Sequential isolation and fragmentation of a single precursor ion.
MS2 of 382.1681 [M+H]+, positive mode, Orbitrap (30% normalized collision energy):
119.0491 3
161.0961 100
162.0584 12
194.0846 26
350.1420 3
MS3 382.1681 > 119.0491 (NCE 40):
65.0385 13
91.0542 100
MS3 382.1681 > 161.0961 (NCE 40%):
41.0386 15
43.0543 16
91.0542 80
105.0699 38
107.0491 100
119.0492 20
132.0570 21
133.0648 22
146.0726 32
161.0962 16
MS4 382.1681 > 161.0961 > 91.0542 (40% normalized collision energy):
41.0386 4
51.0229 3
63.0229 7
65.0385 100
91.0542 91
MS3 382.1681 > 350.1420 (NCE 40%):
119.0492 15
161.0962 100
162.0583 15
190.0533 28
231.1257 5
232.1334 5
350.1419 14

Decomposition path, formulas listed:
C19H28NO5S+ -(C11H21NO4S)-> C8H7O+
C19H28NO5S+ -(C8H15NO4S)-> C11H13O+ -(C4H6O)-> C7H7+
C19H28NO5S+ -(CH4O)-> C18H24NO4S+
1. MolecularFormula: C19H27NO5S
2. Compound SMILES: c1ccc2c(c1)C(C(=O)N(CCOC)C1CCS(=O)(=O)C1)CC(C)(C)O2
